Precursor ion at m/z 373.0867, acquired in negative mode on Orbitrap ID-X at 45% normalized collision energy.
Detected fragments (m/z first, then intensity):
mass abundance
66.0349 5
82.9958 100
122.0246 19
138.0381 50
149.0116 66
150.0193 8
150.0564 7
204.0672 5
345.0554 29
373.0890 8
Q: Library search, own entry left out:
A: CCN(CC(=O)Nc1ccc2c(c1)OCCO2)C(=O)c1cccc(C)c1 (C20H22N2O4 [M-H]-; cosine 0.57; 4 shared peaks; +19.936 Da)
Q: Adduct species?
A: [M-H]-
Q: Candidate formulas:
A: C18H18N2O5S (+0.9 ppm), C11H13ClF2N10O (+2.5 ppm), C19H11FN6O2 (+3.3 ppm), C17H23ClO5S (-4.0 ppm), C19H19FN2OS2 (+4.5 ppm); 72 CHNOPSFCl formulas within 5 ppm
Q: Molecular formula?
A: C18H18N2O5S
Q: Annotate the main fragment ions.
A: 345.0554 C16H13N2O5S-; 149.0116 C7H3NO3-; 138.0381 C7H8NS-; 122.0246 C6H4NO2-; 82.9958 C4H3S-
Q: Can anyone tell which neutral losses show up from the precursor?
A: C2H4 (ethylene) to 345.0554
Q: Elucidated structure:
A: O=C(Nc1ccc2c(c1)OCCO2)C1COCC(=O)N1Cc1cccs1
